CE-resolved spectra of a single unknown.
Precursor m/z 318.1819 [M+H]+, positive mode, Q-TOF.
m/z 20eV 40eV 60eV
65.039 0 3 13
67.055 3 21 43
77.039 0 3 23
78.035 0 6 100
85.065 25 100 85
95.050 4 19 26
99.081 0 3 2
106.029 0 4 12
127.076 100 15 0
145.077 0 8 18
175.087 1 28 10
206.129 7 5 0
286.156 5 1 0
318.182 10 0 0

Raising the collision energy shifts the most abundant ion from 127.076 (C7H11O2+) to 78.035 (C5H4N+).
{"fragments": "175.087 C10H11N2O+, 145.077 C9H9N2+, 127.076 C7H11O2+, 106.029 C6H4NO+, 95.050 C6H7O+, 85.065 C5H9O+, 78.035 C5H4N+, 77.039 C6H5+", "formula": "C17H23N3O3", "smiles": "COCCC1(C(=O)N2CCN(C(=O)c3ccccn3)CC2)CC1"}
